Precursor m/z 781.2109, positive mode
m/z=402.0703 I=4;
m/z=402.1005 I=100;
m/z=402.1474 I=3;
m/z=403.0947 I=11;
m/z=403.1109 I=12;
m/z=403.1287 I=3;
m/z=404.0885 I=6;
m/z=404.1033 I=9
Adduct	[2M+Na]+
Formula	C19H17N5O2S
Rdbe	14
Instrument	Bruker timsTOF Pro 2
Collision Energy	40 eV
Ccs	266.3
